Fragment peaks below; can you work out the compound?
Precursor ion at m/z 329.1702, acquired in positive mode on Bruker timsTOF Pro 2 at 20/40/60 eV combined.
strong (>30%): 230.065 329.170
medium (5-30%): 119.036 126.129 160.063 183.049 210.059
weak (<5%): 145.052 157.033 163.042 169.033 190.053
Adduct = [M+H]+
Precursor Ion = C14H20F3N6+
Formula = C14H19F3N6
Smiles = FC(F)(F)c1nc(NCCN2CCCCCC2)c2nc[nH]c2n1
